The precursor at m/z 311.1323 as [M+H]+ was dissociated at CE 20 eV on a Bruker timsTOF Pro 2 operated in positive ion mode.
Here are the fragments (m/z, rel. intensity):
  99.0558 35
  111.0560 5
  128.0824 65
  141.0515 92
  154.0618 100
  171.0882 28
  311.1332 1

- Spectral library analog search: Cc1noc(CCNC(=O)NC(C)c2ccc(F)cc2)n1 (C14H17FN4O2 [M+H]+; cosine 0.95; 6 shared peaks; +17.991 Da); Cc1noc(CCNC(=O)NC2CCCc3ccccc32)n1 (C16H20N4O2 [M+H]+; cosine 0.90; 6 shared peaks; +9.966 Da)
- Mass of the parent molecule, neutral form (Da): 310.1241
- Formulas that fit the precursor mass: C9H19F5N4S (-0.1 ppm), C9H22N6O2S2 (+1.5 ppm), C14H16F2N4O2 (+2.9 ppm); 36 CHNOPSFCl formulas within 10 ppm
- Best-fit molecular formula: C14H16F2N4O2
- Functional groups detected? urea; benzene ring; aryl fluoride
- What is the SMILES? Cc1noc(CCNC(=O)NC(C)c2ccc(F)c(F)c2)n1
